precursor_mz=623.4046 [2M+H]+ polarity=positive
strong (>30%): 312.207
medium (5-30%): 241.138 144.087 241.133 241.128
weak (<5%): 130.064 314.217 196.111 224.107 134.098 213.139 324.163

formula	C19H25N3O
groups	amide, secondary amine, tertiary amine, benzene ring, piperidine, pyrrolidine
smiles	O=C(N1CCc2c(CN3CCCC3)cccc21)C12CC1CCN2
instrument	Bruker timsTOF Pro 2
collision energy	20/40/60 eV combined
